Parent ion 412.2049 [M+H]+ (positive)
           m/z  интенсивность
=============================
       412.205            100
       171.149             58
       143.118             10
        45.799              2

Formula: C23H29N3O2S
Fragments: 171.149 C9H19N2O+, 143.118 C7H15N2O+
Groups: ketone, alcohol, tertiary amine, aniline nitrogen, benzene ring, piperazine
Smiles: OCCN1CCN(CCCN2c3ccccc3Sc3ccc(C(C)=O)cc32)CC1
Name: Acetophenazine
Instrument: Orbitrap ID-X
Collision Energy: NCE 20
